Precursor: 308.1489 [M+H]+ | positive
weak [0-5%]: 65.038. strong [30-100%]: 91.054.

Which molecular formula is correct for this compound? C16H21NO5
Notable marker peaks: 91.054 = benzyl/tropylium
Elucidated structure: COC(=O)C1CCC(CO)N(C(=O)OCc2ccccc2)C1
Which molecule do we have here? 1-benzyl 3-methyl 6-(hydroxymethyl)piperidine-1,3-dicarboxylate
Which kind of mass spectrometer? Orbitrap ID-X
Energy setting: 60% (normalized)
